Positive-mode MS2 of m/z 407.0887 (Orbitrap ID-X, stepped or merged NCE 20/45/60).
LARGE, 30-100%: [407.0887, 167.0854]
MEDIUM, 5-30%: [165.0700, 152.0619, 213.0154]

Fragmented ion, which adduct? [M+Na]+. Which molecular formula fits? C24H16O5. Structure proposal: c1ccccc1C(OC(=O)c1cc2ccccc2oc1=O)C(=O)c1ccccc1.
